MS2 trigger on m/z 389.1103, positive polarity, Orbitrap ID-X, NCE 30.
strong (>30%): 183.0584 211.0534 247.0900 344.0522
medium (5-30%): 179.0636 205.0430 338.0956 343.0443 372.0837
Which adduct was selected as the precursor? [M+H]+
Deduce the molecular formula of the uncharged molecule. C18H20N4O2S2
Best-matching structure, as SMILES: CCC(Sc1nc(=O)cc(C)[nH]1)C(=O)Nc1sc2c(c1C#N)CCCC2
